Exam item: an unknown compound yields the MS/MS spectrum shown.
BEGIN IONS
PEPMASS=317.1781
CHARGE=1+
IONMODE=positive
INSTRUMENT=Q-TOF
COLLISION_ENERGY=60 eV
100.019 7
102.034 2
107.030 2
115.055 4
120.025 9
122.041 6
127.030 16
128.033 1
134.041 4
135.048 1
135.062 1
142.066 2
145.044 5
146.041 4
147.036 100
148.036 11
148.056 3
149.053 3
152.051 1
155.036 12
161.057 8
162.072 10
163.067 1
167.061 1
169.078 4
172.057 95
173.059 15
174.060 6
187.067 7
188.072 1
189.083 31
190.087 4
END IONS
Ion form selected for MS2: [M+H]+. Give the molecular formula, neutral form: C17H21FN4O. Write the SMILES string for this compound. CN1CCN(C(=O)C2CCCN2c2cccc(F)c2C#N)CC1.
